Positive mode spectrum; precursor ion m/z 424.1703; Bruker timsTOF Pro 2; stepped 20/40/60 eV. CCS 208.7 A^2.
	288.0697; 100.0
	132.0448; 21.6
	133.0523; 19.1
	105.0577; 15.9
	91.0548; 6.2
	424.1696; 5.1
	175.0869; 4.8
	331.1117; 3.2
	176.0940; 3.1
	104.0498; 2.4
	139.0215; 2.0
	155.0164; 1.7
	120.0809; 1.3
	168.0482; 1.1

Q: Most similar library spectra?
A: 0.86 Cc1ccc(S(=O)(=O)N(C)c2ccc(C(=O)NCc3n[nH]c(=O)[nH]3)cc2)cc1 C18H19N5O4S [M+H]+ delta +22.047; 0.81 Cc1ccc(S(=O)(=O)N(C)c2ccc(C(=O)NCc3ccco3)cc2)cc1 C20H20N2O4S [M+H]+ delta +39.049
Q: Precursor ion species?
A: [M+H]+
Q: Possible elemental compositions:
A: C23H25N3O3S (+3.2 ppm), C12H25ClF3N7O4 (+5.1 ppm), C13H27F2N3O10 (-8.1 ppm); 162 CHNOPSFCl formulas within 10 ppm
Q: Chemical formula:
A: C23H25N3O3S
Q: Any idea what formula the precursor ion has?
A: C23H26N3O3S+
Q: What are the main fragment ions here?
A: 288.0697 C15H14NO3S+, 133.0523 C8H7NO+, 132.0448 C8H6NO+
Q: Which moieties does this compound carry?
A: amide; aniline nitrogen; sulfonamide; benzene ring
Q: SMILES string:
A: Cc1ccc(S(=O)(=O)N(C)c2ccc(C(=O)N3CCn4cccc4C3C)cc2)cc1
